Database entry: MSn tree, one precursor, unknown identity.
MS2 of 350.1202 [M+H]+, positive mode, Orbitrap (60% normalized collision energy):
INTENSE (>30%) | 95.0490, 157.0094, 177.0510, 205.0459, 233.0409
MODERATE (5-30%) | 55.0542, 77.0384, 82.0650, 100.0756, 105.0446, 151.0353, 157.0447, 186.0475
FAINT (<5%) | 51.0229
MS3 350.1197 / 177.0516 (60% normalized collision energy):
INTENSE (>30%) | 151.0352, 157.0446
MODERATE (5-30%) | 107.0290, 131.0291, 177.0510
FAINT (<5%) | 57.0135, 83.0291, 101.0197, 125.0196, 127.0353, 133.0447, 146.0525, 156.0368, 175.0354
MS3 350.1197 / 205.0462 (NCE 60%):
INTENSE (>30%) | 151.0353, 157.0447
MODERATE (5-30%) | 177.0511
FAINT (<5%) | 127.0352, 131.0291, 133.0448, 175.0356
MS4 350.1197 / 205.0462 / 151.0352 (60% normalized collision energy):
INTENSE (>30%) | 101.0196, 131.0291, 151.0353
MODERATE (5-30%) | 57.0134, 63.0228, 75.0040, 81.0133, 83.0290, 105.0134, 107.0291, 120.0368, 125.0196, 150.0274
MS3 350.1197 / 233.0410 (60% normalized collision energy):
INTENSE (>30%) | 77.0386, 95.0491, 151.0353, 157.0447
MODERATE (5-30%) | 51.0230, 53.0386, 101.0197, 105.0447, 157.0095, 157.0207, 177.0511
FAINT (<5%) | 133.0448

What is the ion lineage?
C18H18F2NO4+, minus C7H11NO4 gives C11H7F2+
C18H18F2NO4+, minus C6H11NO3 gives C12H7F2O+, minus C3H2O gives C9H5F2+
C18H18F2NO4+, minus C5H11NO2 gives C13H7F2O2+
{"formula": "C18H17F2NO4", "smiles": "O=C(c1cc(F)c(Oc2ccccc2)c(F)c1)N1CC(O)CC1CO"}
